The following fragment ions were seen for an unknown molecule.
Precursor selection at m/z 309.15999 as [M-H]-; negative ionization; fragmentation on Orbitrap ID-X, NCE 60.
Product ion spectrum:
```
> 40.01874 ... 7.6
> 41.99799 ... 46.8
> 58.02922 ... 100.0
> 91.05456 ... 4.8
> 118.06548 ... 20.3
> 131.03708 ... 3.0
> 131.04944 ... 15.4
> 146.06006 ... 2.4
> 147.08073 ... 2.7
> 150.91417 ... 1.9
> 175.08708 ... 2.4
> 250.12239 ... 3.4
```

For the [M-H]- case the neutral comes to 309.15999 + 1.0073 = 310.1673 Da.
Against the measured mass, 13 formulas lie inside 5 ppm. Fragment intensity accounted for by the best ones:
C14H22F4N2O +1.4 ppm, 76%
C9H20F2N8O2 -1.5 ppm, 81%
C12H19FN8O +2.2 ppm, 99%
C19H22N2O2 -2.8 ppm, 99%
C10H24FN6O2P -3.1 ppm, 80%
Rather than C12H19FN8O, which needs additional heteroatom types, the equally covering C19H22N2O2 is selected (-2.8 ppm, RDBE 10).
Consistent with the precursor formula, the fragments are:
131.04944 C9H7O-, loss of C10H14N2O
118.06548 C8H8N-, loss of C11H13NO2
58.02922 C2H4NO-, loss of C17H17NO
41.99799 CNO-, loss of C18H21NO; cyanate
40.01874 C2H2N-, loss of C17H19NO2
Interpreted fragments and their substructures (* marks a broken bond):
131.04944 *C(=O)C(*)Cc1ccccc1
118.06548 *NC(C)c1ccccc1
58.02922 *NC(C)=O
Match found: C19H22N2O2 / CC(=O)NC(Cc1ccccc1)C(=O)NC(C)c1ccccc1
